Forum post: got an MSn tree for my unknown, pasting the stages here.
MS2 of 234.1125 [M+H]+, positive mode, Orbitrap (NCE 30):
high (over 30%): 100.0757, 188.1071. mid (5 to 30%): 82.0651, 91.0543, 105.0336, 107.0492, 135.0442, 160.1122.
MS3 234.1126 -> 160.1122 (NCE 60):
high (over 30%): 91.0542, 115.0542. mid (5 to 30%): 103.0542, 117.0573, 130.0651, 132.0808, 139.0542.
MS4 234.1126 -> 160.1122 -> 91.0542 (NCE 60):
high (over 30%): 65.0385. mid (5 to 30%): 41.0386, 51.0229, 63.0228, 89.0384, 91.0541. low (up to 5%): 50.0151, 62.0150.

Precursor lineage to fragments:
C13H16NO3+ -(C2H2O3)-> C11H14N+ -(C4H7N)-> C7H7+
Composition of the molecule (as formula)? C13H15NO3
Candidate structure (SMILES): O=C(O)C(c1ccccc1)N1CCCCC1=O
